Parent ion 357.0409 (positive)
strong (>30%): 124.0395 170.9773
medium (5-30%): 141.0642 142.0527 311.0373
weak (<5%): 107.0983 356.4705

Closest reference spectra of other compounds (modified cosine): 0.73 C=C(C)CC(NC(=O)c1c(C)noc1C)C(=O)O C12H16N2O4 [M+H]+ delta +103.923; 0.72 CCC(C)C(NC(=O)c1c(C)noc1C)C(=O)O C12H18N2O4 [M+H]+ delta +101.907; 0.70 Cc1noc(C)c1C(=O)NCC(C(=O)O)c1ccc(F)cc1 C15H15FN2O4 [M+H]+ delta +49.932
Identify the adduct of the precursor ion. [M+H]+
Composition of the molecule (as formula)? C15H14Cl2N2O4
Formula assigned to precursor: C15H15Cl2N2O4+
Neutral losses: CH2O2 (formic acid (or H2O + CO)) to 311.0373
What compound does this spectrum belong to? 2-(3,4-dichlorophenyl)-2-[(3,5-dimethyl-1,2-oxazol-4-yl)formamido]propanoic acid
Annotation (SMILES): Cc1noc(C)c1C(=O)NC(C)(C(=O)O)c1ccc(Cl)c(Cl)c1
Instrument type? Bruker timsTOF Pro 2
Collision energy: 40 eV
Collision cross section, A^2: 185.1
